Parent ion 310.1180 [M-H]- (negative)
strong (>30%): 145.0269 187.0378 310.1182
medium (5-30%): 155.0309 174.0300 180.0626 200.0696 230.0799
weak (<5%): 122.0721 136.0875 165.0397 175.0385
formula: C15H16F3N3O
precursor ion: C15H15F3N3O-
smiles: FC(F)(F)c1ccc(C2CN(Cc3c[nH]cn3)CCO2)cc1
name: 4-[(1H-imidazol-4-yl)methyl]-2-[4-(trifluoromethyl)phenyl]morpholine
instrument: Bruker timsTOF Pro 2
collision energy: 20/40/60 eV combined
ccs: 171.9
